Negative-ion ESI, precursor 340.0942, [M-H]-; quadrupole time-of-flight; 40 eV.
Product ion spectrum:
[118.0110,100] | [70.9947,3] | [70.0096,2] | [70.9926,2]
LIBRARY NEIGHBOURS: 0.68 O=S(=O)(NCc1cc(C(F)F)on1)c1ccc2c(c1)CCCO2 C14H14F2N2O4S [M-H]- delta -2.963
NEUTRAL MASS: 341.1010
FORMULA: C15H17F2N3O2S
FRAGMENTS: 118.0110 C4H2F2NO-
GROUPS: amide; thiazole
SMILES: Cc1nc(C2CC2)sc1C(=O)NC(C)(C)c1cc(C(F)F)on1
